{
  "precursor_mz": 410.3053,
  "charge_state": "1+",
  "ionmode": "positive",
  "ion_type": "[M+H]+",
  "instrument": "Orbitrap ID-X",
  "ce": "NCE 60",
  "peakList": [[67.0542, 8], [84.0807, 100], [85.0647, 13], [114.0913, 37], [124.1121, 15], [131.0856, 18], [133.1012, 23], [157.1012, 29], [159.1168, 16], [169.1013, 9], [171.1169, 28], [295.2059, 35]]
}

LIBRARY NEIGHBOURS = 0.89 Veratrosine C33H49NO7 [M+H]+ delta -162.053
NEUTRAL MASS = 409.2981
FORMULA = C27H39NO2
PRECURSOR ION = C27H40NO2+
FRAGMENTS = 295.2059 C21H27O+, 171.1169 C13H15+, 159.1168 C12H15+, 157.1012 C12H13+, 133.1012 C10H13+, 131.0856 C10H11+, 114.0913 C6H12NO+, 84.0807 C5H10N+
DIAGNOSTIC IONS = 84.0807 = tetrahydropyridinium (piperidine type)
CLASS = Fluorenes
GROUPS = alcohol; secondary amine; benzene ring; piperidine
SMILES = Cc1c(C(C)C2NCC(C)CC2O)ccc2c1CC1C2CC=C2CC(O)CCC21C
NAME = Veratramine
REPORTED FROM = Veratrum dahuricum, Veratrum viride, Veratrum grandiflorum, Veratrum mengtzeanum, among others
